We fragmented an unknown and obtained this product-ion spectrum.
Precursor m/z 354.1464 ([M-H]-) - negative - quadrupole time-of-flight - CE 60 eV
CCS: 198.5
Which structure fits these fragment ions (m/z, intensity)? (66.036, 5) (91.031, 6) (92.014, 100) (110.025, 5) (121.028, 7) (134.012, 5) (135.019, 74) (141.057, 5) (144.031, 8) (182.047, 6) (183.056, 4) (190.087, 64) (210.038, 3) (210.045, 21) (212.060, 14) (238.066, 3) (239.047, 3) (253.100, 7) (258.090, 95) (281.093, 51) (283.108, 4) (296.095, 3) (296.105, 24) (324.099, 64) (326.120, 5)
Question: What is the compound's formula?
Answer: C19H21N3O4
Question: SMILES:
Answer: CCOc1cccc(NC(=O)c2ccc(C(=O)N3CCOCC3)cc2)n1
Question: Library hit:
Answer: N-(6-ethoxypyridin-2-yl)-4-(morpholine-4-carbonyl)benzamide
